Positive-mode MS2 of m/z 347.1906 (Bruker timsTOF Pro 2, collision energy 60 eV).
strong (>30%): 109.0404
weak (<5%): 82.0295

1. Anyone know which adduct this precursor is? [M+H]+
2. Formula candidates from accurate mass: C18H32ClO2P (+1.4 ppm), C18H26N4OS (+1.7 ppm), C18H31FOS2 (+9.5 ppm); 39 CHNOPSFCl formulas within 10 ppm
3. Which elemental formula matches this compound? C18H26N4OS
4. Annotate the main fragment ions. 109.0404 C5H5N2O+
5. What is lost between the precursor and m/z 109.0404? C13H22N2S
6. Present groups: amide, piperidine, pyrazole, thiazole
7. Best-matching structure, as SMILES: Cc1cnc(C2CCN(C(=O)c3cn(C(C)(C)C)nc3C)CC2)s1
